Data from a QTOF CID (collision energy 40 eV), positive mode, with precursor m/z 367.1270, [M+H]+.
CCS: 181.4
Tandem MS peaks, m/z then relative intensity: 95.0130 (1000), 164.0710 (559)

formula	C18H17F3N2O3
smiles	N1(C(=O)c2ccco2)CCCC1C(=O)NCc1cccc(C(F)(F)F)c1
name	1-(furan-2-carbonyl)-N-{[3-(trifluoromethyl)phenyl]methyl}pyrrolidine-2-carboxamide
